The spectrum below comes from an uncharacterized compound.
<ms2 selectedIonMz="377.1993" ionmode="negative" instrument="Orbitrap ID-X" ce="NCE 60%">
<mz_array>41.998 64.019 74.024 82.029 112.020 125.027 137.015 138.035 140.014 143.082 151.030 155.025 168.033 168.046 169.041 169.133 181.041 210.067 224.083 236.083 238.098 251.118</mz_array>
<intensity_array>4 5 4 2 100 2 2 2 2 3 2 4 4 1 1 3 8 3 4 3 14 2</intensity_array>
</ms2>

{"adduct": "[M-H]-", "formula": "C19H27FN4O3", "smiles": "CC1CCC(NC(=O)CN2CCN(C(=O)c3cc(F)c[nH]c3=O)CC2)CC1"}
